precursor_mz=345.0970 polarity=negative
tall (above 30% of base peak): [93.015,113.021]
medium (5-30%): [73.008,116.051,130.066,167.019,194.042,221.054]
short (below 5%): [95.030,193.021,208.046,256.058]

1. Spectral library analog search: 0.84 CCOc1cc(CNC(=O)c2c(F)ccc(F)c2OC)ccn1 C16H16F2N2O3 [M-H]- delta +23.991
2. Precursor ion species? [M-H]-
3. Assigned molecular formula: C17H13F3N4O
4. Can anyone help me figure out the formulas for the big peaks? 113.021 C6H3F2-, 93.015 C6H2F-, 73.008 C6H-
5. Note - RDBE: 12
6. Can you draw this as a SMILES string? Cc1c(NC(=O)c2cc(F)cc(F)c2)nnn1Cc1ccccc1F
7. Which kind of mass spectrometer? Bruker timsTOF Pro 2
8. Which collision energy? 40 eV
9. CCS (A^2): 181.6
